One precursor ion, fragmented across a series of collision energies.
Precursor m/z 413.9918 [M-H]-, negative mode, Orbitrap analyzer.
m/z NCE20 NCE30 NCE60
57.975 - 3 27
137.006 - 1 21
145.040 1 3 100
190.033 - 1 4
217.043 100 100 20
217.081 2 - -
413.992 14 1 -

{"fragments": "217.043 C11H9N2OS-", "formula": "C18H14BrN3O2S", "smiles": "O=C(Cc1csc(NC(=O)c2ccccc2)n1)Nc1cccc(Br)c1"}
